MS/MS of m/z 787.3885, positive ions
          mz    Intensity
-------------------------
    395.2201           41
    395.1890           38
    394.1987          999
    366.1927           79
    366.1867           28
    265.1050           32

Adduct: [2M+H]+
Formula: C20H23N7O2
Precursor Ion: C40H47N14O4+
Fragments: 394.1987 C20H24N7O2+
Smiles: c1ccccc1-c1n[nH]c(C2CCCN2C(=O)c2cn(CC3(C)COC3)nn2)n1
Instrument: Bruker timsTOF Pro 2
Collision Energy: 40 eV
Ccs: 267.1
